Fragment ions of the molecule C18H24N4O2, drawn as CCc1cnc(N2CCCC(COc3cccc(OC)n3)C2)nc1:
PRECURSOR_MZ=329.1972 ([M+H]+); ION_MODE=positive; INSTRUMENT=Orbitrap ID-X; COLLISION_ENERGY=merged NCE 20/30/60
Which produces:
S (30-100%) at m/z 150.102	204.149.
M (5-30%) at m/z 136.087	329.197.
W (0-5%) at m/z 81.070	124.086	162.102	176.118.
